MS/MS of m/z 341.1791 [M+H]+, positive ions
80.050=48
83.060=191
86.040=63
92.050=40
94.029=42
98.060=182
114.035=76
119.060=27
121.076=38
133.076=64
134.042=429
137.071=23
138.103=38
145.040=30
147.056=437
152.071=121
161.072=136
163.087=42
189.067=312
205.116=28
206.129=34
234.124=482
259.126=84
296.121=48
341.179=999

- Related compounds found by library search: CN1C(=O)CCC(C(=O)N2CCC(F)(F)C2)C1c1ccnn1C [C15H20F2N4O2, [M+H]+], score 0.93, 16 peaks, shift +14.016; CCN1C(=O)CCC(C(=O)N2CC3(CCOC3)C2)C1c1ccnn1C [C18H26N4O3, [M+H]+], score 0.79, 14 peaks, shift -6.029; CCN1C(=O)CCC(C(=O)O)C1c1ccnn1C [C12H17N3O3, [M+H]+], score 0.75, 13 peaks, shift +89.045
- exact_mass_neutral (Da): 340.1711
- Possible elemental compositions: C16H22F2N4O2 (+2.2 ppm), C11H20F4N8 (-8.5 ppm), C14H30FN2O2PS (-9.2 ppm); 42 CHNOPSFCl formulas within 10 ppm
- What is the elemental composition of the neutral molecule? C16H22F2N4O2
- Label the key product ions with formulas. 234.124 C12H16N3O2+, 147.056 C8H7N2O+, 134.042 C5H6F2NO+
- What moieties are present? amide, lactam, pyrrolidine, pyrazole
- Enter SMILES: CCN1C(=O)CCC(C(=O)N2CCC(F)(F)C2)C1c1ccnn1C
- Compound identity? (5S,6S)-5-(3,3-difluoropyrrolidine-1-carbonyl)-1-ethyl-6-(1-methyl-1H-pyrazol-5-yl)piperidin-2-one
- Instrument: Bruker timsTOF Pro 2
- Which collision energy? stepped 20/40/60 eV
- CCS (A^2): 179.1
